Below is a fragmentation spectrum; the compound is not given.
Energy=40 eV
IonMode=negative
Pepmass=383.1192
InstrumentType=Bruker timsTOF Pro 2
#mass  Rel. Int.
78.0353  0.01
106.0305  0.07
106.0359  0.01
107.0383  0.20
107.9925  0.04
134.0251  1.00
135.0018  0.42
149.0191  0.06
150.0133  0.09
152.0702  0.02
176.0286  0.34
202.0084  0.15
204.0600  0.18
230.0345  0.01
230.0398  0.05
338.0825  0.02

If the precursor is [M-H]-, then M = 383.1192 + 1.0073 = 384.1265 Da.
Accurate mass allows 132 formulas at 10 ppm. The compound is C19H20N4O3S (+2.3 ppm, 12 rings plus double bonds).
Breaking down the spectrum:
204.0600 C10H10N3S-, loss of C9H9NO3
202.0084 C9H4N3OS-, loss of C10H15NO2
176.0286 C8H6N3S-, loss of C11H13NO3
135.0018 C6H3N2S-, loss of C13H16N2O3
134.0251 C7H4NO2-, loss of C12H15N3OS
Assign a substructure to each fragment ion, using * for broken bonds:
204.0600 *C1CCCN1c1ncnc2sccc12
176.0286 *CCN(*)c1ncnc2sccc12
135.0018 *c1ncnc2sccc12
134.0251 *Oc1ccc(NC(*)=O)cc1
We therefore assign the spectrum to COCOc1ccc(NC(=O)C2CCCN2c2ncnc3sccc23)cc1, a compound of formula C19H20N4O3S.
Isomers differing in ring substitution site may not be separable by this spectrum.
